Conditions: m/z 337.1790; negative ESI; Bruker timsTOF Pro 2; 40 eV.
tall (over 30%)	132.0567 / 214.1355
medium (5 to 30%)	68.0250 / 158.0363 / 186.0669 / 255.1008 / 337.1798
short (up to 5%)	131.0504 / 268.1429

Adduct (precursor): [M-H]-. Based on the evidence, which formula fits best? C18H22N6O. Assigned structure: CC(C(=O)Nc1nc2ccccc2n1C1CCCCC1)n1cncn1. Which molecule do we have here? N-(1-cyclohexyl-1H-1,3-benzodiazol-2-yl)-2-(1H-1,2,4-triazol-1-yl)propanamide.
